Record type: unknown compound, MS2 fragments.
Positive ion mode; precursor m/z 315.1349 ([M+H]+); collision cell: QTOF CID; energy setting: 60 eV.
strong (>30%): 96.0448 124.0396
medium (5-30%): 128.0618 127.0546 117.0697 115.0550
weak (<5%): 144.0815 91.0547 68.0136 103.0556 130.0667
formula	C17H18N2O4
smiles	CCc1nc(C(=O)N2CC(C(=O)O)C(c3ccccc3)C2)co1
